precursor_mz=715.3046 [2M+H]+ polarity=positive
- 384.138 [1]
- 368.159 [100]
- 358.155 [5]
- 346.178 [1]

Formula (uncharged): C19H20FN3O3
Instrument: Bruker timsTOF Pro 2
Collision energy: 40 eV
CCS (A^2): 248.6
